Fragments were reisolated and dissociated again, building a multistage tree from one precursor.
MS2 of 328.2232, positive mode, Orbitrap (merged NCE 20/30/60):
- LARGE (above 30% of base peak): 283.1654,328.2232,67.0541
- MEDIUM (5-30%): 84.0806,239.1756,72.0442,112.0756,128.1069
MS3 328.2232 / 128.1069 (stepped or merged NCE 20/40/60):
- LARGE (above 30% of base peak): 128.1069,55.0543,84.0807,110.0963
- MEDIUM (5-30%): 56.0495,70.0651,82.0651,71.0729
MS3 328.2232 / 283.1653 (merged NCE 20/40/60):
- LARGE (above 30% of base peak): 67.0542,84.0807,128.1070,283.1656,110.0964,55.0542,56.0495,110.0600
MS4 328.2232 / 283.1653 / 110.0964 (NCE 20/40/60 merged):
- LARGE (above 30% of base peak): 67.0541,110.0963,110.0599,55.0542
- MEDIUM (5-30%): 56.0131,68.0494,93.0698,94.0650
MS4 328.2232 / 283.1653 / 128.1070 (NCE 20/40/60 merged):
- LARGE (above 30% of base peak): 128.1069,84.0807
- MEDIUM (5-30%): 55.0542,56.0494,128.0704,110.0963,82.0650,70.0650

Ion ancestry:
C16H30N3O4+, minus C9H16N2O3 gives C7H14NO+
C16H30N3O4+, minus C2H7N gives C14H23N2O4+, minus C7H11NO4 gives C7H12N+
C16H30N3O4+, minus C2H7N gives C14H23N2O4+, minus C7H9NO3 gives C7H14NO+
Adduct	[M+H]+
Formula	C16H29N3O4
Smiles	CN(C)C(=O)N1CCC(C(=O)N2CC(CO)OC(C)(C)C2)CC1
